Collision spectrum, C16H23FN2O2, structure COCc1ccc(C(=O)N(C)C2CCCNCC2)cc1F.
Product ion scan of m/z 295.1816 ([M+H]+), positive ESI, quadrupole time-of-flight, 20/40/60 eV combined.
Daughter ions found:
- SMALL (up to 5%): 81.070 [C6H9+] / 198.092 [C10H13FNO2+]
- MEDIUM (5 to 30%): 107.029 [C7H4F+] / 167.051 [C9H8FO2+]
- LARGE (over 30%): 98.097 [C6H12N+] / 295.182 [C16H24FN2O2+]
